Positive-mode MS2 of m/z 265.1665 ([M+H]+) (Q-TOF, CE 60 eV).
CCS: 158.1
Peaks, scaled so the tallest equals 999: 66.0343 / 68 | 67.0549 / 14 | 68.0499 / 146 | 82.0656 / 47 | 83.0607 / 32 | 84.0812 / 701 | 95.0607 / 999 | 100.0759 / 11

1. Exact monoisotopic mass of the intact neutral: 264.1586
2. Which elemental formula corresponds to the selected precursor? C13H21N4O2+
3. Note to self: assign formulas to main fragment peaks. 95.0607 C5H7N2+, 84.0812 C5H10N+, 68.0499 C4H6N+
4. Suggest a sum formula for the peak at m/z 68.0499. C4H6N+
5. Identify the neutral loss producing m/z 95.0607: C8H14N2O2
6. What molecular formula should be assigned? C13H20N4O2
7. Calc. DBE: 6
8. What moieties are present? amide; pyrrolidine; pyrazole
9. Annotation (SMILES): CC(=O)N1CCC(C)(C(=O)NCc2c[nH]nc2C)C1
